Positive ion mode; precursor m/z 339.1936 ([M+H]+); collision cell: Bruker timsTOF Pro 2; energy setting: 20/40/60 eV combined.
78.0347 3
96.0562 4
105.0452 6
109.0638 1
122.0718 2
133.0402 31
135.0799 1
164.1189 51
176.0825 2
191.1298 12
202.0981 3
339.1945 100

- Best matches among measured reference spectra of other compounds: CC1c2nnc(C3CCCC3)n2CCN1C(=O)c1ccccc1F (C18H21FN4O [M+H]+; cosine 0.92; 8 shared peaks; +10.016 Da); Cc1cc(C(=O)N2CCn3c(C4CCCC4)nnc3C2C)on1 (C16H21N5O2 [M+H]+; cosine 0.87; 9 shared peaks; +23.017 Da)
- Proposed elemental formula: C18H22N6O
- Key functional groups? amide; nitrile
- Can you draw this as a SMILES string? CC1c2nnc(C3CCCC3)n2CCN1C(=O)c1cc(C#N)cn1C
